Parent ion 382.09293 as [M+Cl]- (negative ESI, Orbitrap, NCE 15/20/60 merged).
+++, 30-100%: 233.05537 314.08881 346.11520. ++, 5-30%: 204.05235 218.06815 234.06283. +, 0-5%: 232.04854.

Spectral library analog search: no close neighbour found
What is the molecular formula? C15H17N5O5
Which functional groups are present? ester; methoxy; furan; imidazole; pyrimidine
Deduced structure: COC(=O)Cn1c(NCc2ccco2)nc2c1c(=O)n(C)c(=O)n2C
